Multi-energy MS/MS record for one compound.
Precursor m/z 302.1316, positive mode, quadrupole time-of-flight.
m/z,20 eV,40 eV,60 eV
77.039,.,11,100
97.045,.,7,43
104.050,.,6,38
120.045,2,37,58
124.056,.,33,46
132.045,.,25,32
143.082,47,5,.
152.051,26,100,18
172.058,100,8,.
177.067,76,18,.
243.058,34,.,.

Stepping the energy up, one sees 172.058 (C8H8F2NO+) lose its lead to 77.039 (C6H5+).
1. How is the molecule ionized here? [M+H]+
2. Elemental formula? C13H17F2N3O3
3. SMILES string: CC(C)NC(=O)NC(=O)CNc1ccccc1OC(F)F
